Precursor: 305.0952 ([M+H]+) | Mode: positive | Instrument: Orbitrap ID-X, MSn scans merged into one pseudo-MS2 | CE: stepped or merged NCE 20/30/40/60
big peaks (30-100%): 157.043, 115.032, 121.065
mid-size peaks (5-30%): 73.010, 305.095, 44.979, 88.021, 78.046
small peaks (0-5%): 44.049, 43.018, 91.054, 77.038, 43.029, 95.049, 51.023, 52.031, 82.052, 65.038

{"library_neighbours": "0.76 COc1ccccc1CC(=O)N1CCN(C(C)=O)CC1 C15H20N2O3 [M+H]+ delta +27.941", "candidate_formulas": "C15H16N2O3S (-0.8 ppm), C12H20ClF3OS (+1.2 ppm), C7H18ClFN6O2S (-1.7 ppm), C9H17N6O2PS (+2.6 ppm), C17H17ClO3 (+4.3 ppm); 32 CHNOPSFCl formulas within 5 ppm", "formula": "C15H16N2O3S", "fragments": "157.043 C6H9N2OS+; 121.065 C8H9O+; 115.032 C4H7N2S+", "rdbe": "9", "smiles": "COc1ccc(CC(=O)Nc2nc(C)c(C(C)=O)s2)cc1"}
